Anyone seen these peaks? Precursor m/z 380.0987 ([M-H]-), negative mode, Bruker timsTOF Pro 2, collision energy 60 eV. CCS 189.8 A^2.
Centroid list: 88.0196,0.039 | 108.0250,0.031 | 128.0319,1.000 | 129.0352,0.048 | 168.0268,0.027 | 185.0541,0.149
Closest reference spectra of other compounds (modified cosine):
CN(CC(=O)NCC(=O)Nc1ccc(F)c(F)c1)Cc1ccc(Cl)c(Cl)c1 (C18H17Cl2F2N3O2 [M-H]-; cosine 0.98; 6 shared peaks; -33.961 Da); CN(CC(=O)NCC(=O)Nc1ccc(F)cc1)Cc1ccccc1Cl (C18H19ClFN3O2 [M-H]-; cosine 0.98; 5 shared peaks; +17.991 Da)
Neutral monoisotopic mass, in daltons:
381.1056
Possible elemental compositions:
C12H24N5O3PS2 (+0.4 ppm), C18H18ClF2N3O2 (+1.1 ppm), C16H17F2N5O2S (-3.0 ppm), C16H20ClN5O2S (+8.8 ppm), C16H20FN5OS2 (-8.8 ppm); 132 CHNOPSFCl formulas within 10 ppm
Anyone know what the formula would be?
C18H18ClF2N3O2
Fragmentation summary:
128.0319 C6H4F2N-; 108.0250 C6H3FN-; 88.0196 C6H2N-
Connectivity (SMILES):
CN(CC(=O)NCC(=O)Nc1ccc(F)c(F)c1)Cc1cccc(Cl)c1
